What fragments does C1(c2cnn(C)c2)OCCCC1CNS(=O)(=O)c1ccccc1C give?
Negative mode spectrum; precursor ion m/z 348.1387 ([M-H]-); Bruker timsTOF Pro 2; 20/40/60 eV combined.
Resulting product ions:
MZ = [78.9725,91.0544,106.0655,155.0170,170.0280,348.1379];
rel = [36,89,73,713,904,1000];
label = ["HNO2S-","C7H7-","C7H8N-","C7H7O2S-","C7H8NO2S-","C17H22N3O3S-"]
